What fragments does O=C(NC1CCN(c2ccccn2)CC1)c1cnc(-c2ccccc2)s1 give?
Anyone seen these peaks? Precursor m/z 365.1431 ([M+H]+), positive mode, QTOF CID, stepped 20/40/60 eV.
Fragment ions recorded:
strong (>30%): 107.061 160.022 161.108 365.144
medium (5-30%): 78.034 133.077 162.025 188.017
weak (<5%): 116.050 133.011 159.092
